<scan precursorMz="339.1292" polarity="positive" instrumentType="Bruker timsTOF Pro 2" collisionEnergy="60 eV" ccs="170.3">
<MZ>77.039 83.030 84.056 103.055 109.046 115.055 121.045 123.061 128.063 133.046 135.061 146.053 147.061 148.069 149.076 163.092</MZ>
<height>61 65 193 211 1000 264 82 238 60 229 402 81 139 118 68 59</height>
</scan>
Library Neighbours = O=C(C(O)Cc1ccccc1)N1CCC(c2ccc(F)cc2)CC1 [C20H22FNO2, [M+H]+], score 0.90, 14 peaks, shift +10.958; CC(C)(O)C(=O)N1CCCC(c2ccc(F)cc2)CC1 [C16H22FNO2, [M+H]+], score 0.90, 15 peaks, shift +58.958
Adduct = [M+H]+
Formula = C15H19FN4O2S
Diagnostic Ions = 109.046 = fluorobenzyl, 77.039 = phenyl
Smiles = Cn1cnnc1S(=O)(=O)N1CCCC(c2ccc(F)cc2)CC1
Name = 4-(4-fluorophenyl)-1-[(4-methyl-4H-1,2,4-triazol-3-yl)sulfonyl]azepane
